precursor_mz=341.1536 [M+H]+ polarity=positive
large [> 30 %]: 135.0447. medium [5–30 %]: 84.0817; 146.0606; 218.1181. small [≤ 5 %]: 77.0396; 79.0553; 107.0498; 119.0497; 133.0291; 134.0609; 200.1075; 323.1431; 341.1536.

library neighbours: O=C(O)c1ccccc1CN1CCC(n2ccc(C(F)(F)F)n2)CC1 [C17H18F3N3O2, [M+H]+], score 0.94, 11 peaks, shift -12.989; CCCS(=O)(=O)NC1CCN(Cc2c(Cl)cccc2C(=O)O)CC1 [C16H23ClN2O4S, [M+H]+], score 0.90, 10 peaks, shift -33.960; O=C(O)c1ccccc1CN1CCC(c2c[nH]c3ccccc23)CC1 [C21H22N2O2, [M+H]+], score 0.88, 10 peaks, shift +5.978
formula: C16H24N2O4S
fragments: 218.1181 C13H16NO2+; 146.0606 C9H8NO+; 135.0447 C8H7O2+
groups: carboxylic acid, tertiary amine, sulfonamide, benzene ring, piperidine
smiles: CCCS(=O)(=O)NC1CCN(Cc2ccccc2C(=O)O)CC1
instrument: Bruker timsTOF Pro 2
collision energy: 40 eV
ccs: 181.0
